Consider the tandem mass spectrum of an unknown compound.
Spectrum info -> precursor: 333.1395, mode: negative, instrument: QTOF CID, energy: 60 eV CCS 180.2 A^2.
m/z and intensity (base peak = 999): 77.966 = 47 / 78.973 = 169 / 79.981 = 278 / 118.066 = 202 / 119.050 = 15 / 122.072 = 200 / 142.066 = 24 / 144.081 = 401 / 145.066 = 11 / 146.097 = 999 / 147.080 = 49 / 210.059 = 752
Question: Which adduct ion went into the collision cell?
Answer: [M-H]-
Question: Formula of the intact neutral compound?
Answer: C16H22N4O2S
Question: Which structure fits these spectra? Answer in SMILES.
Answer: C1CCc2cc(S(=O)(=O)NC(C)(C)c3n[nH]c(C)n3)ccc2C1
Question: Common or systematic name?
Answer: N-[2-(5-methyl-1H-1,2,4-triazol-3-yl)propan-2-yl]-5,6,7,8-tetrahydronaphthalene-2-sulfonamide
